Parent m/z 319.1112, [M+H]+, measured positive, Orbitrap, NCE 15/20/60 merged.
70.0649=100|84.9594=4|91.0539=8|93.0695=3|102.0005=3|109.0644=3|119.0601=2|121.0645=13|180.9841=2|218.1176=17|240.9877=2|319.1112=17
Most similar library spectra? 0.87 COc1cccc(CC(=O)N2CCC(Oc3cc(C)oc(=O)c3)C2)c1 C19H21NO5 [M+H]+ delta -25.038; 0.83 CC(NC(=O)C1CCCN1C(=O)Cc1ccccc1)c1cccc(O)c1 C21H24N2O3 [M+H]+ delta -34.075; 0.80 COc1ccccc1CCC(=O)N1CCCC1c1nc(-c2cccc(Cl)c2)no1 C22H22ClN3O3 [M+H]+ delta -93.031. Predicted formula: C16H18N2O3S. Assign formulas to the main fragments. 218.1176 C13H16NO2+, 121.0645 C8H9O+, 70.0649 C4H8N+. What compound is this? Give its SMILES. COc1ccccc1CC(=O)N1CCC(Oc2nccs2)C1.
